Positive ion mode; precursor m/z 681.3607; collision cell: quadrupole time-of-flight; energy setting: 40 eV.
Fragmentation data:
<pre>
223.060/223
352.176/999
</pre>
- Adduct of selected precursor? [2M+Na]+
- So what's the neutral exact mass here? 329.1852
- What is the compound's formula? C17H23N5O2
- Which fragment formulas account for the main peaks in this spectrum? 352.176 C17H23N5NaO2+; 223.060 C10H8N4NaO+
- Which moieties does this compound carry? methoxy; urea; pyridine; piperidine; pyrazole
- Enter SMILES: COCC1CCN(C(=O)Nc2ccnn2Cc2ccccn2)CC1
